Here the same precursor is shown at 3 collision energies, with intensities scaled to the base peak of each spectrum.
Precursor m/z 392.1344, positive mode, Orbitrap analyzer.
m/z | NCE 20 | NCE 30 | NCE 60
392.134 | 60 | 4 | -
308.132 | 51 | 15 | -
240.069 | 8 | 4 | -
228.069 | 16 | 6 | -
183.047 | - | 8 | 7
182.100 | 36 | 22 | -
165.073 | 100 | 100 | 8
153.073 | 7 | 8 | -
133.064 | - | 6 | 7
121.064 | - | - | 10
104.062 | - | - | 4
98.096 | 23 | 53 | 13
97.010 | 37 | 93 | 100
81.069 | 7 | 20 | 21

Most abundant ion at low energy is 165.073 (C10H13S+); at high energy it is 97.010 (C5H5S+).
Adduct	[M+H]+
Fragments	308.132 C16H22NO3S+, 228.069 C10H14NO3S+, 182.100 C10H16NS+, 165.073 C10H13S+, 98.096 C6H12N+, 97.010 C5H5S+, 81.069 C6H9+
Formula	C20H25NO3S2
Smiles	CS(=O)(=O)c1ccc(CCC(=O)NCC2(c3cccs3)CCCC2)cc1
